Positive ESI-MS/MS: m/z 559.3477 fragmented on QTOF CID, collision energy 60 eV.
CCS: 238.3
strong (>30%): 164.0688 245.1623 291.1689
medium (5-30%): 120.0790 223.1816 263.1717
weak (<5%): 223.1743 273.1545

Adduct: [2M+Na]+
Formula: C14H24N2O3
Fragments: 291.1689 C14H24N2NaO3+; 245.1623 C13H22N2NaO+; 223.1816 C13H23N2O+; 164.0688 C7H11NNaO2+; 120.0790 C6H11NNa+
Smiles: CC1CCN(C(=O)CN2CCCC2(C)C(=O)O)CC1
Name: 2-methyl-1-[2-(4-methylpiperidin-1-yl)-2-oxoethyl]pyrrolidine-2-carboxylic acid
